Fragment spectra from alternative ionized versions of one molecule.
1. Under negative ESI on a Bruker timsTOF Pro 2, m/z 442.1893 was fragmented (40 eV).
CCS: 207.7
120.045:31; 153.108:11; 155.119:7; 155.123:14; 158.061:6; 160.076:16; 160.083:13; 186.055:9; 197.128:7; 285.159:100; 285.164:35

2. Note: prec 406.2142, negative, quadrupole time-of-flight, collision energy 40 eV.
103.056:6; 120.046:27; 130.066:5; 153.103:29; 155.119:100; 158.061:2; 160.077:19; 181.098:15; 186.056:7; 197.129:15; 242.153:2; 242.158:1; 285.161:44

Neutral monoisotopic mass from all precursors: 407.2199 from 442.1893 as [M+Cl]-, 407.2215 from 406.2142 as [M-H]-.
1. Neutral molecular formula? C24H29N3O3
2. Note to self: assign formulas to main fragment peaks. from the [M+Cl]- precursor, 285.159 C17H21N2O2-; 197.128 C10H17N2O2-; 186.055 C11H8NO2-; 160.076 C10H10NO-; 120.045 C7H6NO-
3. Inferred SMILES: O=C(CC(NC(=O)c1ccccc1)c1ccccc1)NCC(=O)NC1CCCCC1
4. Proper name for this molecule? N-[(cyclohexylcarbamoyl)methyl]-3-phenyl-3-(phenylformamido)propanamide
